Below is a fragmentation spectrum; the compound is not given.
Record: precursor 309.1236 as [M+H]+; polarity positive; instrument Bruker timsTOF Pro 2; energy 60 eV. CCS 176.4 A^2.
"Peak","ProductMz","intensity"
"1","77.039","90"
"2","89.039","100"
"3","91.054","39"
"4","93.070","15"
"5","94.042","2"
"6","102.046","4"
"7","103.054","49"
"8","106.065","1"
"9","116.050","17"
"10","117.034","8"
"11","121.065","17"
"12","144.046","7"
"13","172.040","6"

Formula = C18H16N2O3
Smiles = O=C(NCCc1ccc(O)cc1)c1ccc(-c2cnco2)cc1
